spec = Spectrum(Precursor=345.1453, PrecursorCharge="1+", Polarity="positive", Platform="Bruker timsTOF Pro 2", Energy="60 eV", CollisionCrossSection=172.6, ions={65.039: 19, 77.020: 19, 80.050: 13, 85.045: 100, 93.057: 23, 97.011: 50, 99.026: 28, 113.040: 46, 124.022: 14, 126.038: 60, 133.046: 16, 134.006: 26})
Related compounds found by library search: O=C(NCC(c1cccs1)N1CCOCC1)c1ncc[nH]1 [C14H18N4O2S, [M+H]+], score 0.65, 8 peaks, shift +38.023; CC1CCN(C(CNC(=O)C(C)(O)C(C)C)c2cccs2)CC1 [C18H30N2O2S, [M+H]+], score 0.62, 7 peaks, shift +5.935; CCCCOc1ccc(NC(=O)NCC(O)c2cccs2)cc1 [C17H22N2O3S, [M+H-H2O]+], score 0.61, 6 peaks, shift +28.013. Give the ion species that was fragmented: [M+H]+. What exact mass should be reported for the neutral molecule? 344.1370. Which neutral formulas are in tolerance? C16H25O6P (-2.5 ppm), C16H22F2N2O2S (+3.0 ppm), C17H25ClO5 (-3.0 ppm), C21H25ClS (+4.3 ppm); 69 CHNOPSFCl formulas within 10 ppm. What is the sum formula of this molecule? C16H22F2N2O2S. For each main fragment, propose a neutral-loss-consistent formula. 134.006 C7H4NS+; 126.038 C6H8NS+; 113.040 C6H6FO+; 99.026 C5H7S+; 97.011 C5H5S+; 93.057 C6H7N+; 85.045 C5H6F+; 77.020 C3H3F2+. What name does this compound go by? 2-(difluoromethyl)-2-methyl-N-[2-(morpholin-4-yl)-2-(thiophen-2-yl)ethyl]cyclopropane-1-carboxamide. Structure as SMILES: CC1(C(F)F)CC1C(=O)NCC(c1cccs1)N1CCOCC1.
